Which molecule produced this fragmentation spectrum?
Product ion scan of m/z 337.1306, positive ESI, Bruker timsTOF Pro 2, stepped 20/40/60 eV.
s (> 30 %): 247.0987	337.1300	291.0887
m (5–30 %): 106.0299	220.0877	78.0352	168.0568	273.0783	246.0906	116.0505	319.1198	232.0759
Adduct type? [M+H]+. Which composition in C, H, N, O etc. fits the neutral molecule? C18H16N4O3. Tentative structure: CCOC(=O)c1ccn(-c2ccccc2NC(=O)c2ccncc2)n1.
